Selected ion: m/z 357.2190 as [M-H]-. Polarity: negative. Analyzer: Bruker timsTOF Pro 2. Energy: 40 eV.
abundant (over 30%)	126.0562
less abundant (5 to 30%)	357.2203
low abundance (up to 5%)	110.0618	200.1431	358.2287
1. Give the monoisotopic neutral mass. 358.2256
2. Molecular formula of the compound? C21H30N2O3
3. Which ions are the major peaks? 126.0562 C6H8NO2-; 110.0618 C6H8NO-
4. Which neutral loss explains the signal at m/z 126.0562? C15H21NO
5. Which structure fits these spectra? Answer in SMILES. C1CC(CCc2ccc(C)cc2)CCN1C(=O)CN1CCC(C(=O)O)C1
6. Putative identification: 1-(2-{4-[2-(4-methylphenyl)ethyl]piperidin-1-yl}-2-oxoethyl)pyrrolidine-3-carboxylic acid
